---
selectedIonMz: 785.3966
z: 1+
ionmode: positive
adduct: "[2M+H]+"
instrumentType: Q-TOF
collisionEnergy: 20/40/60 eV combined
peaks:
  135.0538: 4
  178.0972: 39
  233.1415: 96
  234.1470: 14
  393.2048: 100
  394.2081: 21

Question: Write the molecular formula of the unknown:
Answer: C21H24N6O2
Question: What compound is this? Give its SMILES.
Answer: Cc1ccccc1-c1noc(CN2CCN(C(=O)c3cc(C4CC4)[nH]n3)CC2)n1
